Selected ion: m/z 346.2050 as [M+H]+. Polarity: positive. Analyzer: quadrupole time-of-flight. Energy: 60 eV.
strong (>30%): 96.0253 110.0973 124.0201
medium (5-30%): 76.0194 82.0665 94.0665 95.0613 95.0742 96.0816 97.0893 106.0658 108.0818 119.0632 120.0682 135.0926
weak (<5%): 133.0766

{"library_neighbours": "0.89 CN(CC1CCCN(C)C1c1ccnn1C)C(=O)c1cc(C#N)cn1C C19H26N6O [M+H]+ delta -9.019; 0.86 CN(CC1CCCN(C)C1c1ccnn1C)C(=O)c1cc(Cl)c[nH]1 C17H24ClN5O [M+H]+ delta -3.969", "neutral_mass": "345.1965", "candidate_formulas": "C16H29FN3O2P (-1.2 ppm), C18H24FN5O (+3.6 ppm), C19H33Cl2N (-3.7 ppm), C13H30F2N3O3P (-4.5 ppm), C13H24F5N5 (+7.3 ppm); 25 CHNOPSFCl formulas within 10 ppm", "formula": "C18H24FN5O", "smiles": "CN(CC1CCCN(C)C1c1ccnn1C)C(=O)c1ccncc1F"}
